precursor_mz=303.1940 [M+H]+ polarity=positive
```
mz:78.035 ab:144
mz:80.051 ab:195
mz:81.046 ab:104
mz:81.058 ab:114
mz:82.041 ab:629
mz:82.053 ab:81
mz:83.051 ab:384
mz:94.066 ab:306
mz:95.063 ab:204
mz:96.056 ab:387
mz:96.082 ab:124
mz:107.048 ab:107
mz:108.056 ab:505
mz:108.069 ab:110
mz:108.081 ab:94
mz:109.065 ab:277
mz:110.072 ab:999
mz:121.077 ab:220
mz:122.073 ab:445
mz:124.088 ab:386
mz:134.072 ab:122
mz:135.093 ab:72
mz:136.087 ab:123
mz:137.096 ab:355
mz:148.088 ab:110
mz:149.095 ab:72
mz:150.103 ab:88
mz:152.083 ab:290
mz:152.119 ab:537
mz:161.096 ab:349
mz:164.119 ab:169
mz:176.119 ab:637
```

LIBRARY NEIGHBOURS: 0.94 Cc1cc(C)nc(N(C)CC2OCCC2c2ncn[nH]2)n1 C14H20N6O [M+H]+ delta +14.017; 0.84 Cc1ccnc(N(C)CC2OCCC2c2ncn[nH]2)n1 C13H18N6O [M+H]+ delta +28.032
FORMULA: C15H22N6O
PRECURSOR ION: C15H23N6O+
RDBE: 8
GROUPS: pyrimidine
SMILES: C1COC(CN(C)c2nc(C)cc(CC)n2)C1c1ncn[nH]1
INSTRUMENT: Bruker timsTOF Pro 2
COLLISION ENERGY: 60 eV
CCS: 169.9
